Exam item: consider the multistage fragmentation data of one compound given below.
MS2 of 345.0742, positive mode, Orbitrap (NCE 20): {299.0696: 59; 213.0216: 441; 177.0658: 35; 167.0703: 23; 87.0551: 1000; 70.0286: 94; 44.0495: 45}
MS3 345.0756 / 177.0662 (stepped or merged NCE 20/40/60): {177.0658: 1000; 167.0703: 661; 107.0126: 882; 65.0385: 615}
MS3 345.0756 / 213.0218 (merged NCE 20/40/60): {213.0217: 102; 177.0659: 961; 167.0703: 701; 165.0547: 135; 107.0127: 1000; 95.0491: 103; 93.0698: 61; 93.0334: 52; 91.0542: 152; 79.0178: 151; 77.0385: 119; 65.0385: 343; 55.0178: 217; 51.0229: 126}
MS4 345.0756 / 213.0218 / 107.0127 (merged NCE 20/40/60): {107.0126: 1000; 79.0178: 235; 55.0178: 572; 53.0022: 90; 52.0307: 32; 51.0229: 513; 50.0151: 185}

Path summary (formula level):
C13H17N2O7S+, minus C4H8N2O3 gives C9H9O4S+, minus C3H6O2S gives C6H3O2+
How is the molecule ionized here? [M+H]+
Candidate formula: C13H16N2O7S
Give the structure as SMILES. NC(=O)CC(NS(=O)(=O)c1ccc2c(c1)OCCCO2)C(=O)O
What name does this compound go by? (2S)-3-carbamoyl-2-(3,4-dihydro-2H-1,5-benzodioxepine-7-sulfonamido)propanoic acid
